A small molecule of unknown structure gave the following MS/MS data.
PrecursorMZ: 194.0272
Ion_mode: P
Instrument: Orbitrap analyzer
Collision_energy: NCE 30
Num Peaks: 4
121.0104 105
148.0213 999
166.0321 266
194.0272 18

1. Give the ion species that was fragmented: [M+H]+
2. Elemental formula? C9H7NO2S
3. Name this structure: 1,2-Benzisothiazole-3-acetic acid
4. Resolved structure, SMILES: OC(=O)Cc1nsc2ccccc12
